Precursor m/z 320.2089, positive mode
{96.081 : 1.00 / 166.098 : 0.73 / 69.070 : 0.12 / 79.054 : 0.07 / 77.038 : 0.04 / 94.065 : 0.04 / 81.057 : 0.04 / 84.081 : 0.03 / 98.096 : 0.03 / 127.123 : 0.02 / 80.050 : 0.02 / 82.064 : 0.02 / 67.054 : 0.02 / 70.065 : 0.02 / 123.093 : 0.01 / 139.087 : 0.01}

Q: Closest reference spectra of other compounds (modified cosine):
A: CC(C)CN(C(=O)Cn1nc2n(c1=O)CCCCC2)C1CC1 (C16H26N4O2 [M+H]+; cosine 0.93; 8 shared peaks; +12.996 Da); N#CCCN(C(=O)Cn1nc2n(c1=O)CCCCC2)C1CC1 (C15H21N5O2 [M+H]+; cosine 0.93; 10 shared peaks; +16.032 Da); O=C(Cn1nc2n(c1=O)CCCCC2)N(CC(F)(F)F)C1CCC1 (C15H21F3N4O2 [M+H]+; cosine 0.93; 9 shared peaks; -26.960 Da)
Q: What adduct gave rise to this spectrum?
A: [M+H]+
Q: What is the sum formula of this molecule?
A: C16H25N5O2
Q: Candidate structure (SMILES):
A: O=C(Cn1nc2n(c1=O)CCCCC2)N1CCN(C2CC2)CC1
Q: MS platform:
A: Bruker timsTOF Pro 2
Q: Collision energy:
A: 60 eV
Q: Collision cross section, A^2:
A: 173.9
